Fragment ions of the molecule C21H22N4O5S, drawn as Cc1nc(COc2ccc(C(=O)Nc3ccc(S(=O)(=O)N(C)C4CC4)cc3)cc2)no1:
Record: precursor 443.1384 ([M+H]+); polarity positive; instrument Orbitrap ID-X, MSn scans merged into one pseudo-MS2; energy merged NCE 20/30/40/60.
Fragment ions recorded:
43.018|18, 43.029|6, 56.013|89, 65.038|6
67.042|5, 70.065|12, 72.081|5, 77.038|4
92.026|5, 92.049|2, 97.040|16, 119.060|7
121.028|16, 133.028|5, 147.055|4, 149.071|4
217.061|100, 308.103|3, 372.065|8, 390.075|3
